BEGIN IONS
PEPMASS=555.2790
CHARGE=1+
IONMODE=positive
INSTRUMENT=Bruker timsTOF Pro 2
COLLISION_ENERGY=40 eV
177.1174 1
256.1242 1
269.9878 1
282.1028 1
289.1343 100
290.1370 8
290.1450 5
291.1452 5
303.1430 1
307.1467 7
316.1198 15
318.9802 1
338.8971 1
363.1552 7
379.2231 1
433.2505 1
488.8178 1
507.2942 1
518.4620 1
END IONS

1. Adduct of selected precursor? [2M+Na]+
2. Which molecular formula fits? C14H22N2OS
